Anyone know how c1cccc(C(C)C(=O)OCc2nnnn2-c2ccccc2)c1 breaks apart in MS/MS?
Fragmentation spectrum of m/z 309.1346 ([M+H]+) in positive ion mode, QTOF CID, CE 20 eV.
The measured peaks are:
<x>309.1347 266.1183 177.0778 149.0715 131.0609 119.0608 105.0703</x>
<y>70 35 759 34 292 36 999</y>
Collision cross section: 167.6
